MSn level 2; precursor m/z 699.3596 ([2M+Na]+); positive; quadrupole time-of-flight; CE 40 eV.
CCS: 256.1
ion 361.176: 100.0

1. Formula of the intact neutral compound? C18H22N6O
2. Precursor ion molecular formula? C36H44N12NaO2+
